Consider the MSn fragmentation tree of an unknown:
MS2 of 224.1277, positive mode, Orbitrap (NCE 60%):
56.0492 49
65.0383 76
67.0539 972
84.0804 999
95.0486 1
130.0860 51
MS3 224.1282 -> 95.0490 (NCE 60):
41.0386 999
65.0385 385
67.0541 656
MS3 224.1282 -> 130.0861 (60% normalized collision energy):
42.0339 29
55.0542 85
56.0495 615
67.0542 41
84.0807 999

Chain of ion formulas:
C12H18NO3+ -(C6H11NO2)-> C6H7O+
C12H18NO3+ -(C6H6O)-> C6H12NO2+
What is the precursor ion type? [M+H]+
Provide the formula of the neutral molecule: C12H17NO3
Candidate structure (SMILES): O=C(O)C1CCCCN1C(=O)C1CC=CC1
